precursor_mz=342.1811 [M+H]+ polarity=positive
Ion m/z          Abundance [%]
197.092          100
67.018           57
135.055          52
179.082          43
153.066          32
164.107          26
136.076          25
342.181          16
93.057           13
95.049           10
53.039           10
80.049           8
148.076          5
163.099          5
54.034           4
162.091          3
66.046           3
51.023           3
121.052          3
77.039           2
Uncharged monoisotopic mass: 341.1739. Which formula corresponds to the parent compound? C19H23N3O3. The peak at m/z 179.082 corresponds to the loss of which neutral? C10H13NO. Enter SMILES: COc1ccc2c(c1)CCCN2C(=O)c1n[nH]c2c1CC(C)OC2C. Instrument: Orbitrap ID-X, MSn scans merged into one pseudo-MS2. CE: merged NCE 20/30/40/60.
